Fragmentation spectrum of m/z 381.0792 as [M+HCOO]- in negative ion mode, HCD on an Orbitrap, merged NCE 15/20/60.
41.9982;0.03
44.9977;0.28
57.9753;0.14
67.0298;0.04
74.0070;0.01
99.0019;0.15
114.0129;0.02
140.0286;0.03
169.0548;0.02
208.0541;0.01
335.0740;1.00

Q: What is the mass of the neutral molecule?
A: 336.0812
Q: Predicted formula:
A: C15H17ClN4OS
Q: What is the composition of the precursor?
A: C16H18ClN4O3S-
Q: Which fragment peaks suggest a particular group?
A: 41.9982 = cyanate
Q: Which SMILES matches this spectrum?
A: c1ccc(Cl)cc1CCC(=O)NC1CN(c2nnc(C)s2)C1
Q: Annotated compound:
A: 3-(3-Chlorophenyl)-N-[1-(5-methyl-1,3,4-thiadiazol-2-yl)azetidin-3-yl]propanamide
